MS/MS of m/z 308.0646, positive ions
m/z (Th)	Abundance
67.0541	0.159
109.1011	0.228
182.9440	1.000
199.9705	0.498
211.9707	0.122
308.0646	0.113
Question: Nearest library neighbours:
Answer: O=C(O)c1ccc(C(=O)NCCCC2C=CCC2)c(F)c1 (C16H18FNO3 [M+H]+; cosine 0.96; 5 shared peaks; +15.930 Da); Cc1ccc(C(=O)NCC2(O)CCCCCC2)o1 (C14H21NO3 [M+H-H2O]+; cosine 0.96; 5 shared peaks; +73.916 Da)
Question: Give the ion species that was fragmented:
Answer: [M+H]+
Question: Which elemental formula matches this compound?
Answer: C15H18BrNO
Question: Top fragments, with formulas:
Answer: 211.9707 C8H7BrNO+; 199.9705 C7H7BrNO+; 182.9440 C7H4BrO+; 109.1011 C8H13+; 67.0541 C5H7+
Question: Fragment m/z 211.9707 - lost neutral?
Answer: C7H12
Question: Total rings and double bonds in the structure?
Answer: 7
Question: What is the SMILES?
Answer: O=C(NCCC1=CCCCC1)c1ccccc1Br
Question: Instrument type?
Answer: Orbitrap ID-X
Question: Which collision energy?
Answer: NCE 30
